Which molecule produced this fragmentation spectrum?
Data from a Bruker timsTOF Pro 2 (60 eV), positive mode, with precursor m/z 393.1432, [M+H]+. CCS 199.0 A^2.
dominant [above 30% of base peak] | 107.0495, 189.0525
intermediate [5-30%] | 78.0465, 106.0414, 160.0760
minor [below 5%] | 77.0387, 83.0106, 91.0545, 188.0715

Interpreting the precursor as [M+H]+ gives M = 393.1432 - 1.0073, i.e. 392.1359 Da.
Of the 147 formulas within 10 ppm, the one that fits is C20H19F3N2O3 (+2.9 ppm, RDBE 11).
Proposed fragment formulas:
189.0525 C9H8F3O+, loss of C11H12N2O2
160.0760 C10H10NO+, loss of C10H10F3NO2
107.0495 C7H7O+, loss of C13H13F3N2O2; hydroxybenzyl
106.0414 C7H6O+, loss of C13H14F3N2O2
78.0465 C6H6+, loss of C14H14F3N2O3
77.0387 C6H5+, loss of C14H15F3N2O3; phenyl
Pieces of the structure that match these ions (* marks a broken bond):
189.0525 *Cc1ccc(OCC(F)(F)F)cc1
160.0760 *c1cccc(N2CCCC2=O)c1
So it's C1CCC(=O)N1c1cccc(C(=O)NCc2ccc(OCC(F)(F)F)cc2)c1, which fits C20H19F3N2O3.
